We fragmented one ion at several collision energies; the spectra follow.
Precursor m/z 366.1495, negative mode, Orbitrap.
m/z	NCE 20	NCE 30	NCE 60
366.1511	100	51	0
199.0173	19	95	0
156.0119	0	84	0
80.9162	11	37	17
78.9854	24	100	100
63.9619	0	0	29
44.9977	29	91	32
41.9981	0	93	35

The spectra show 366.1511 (C17H24N3O4S-) as the strongest signal at low energy, with 78.9854 (CH3O2S-) taking its place at high energy.
Question: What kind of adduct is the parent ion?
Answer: [M-H]-
Question: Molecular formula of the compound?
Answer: C17H25N3O4S
Question: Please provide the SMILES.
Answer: c1(S(C)(=O)=O)ccc(C(=O)N2CCC(C(=O)NCC(C)C)CC2)cn1
